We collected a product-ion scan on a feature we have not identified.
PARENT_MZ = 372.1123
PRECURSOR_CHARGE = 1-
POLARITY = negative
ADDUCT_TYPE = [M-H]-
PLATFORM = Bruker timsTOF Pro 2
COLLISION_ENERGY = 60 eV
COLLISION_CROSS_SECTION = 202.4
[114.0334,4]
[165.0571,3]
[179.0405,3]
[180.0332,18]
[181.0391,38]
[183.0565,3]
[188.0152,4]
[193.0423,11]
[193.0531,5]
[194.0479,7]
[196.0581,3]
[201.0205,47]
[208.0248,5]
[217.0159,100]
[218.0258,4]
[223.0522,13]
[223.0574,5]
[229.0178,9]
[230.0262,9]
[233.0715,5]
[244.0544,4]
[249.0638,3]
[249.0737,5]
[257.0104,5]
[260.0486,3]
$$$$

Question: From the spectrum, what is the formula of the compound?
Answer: C19H20ClN3O3
Question: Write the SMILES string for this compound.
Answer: n1(CC(=O)N2CC(C)OC(C)C2)cc(C#N)c(=O)c2cc(C)cc(Cl)c21
Question: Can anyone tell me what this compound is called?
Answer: 8-chloro-1-[2-(2,6-dimethylmorpholin-4-yl)-2-oxoethyl]-6-methyl-4-oxo-1,4-dihydroquinoline-3-carbonitrile
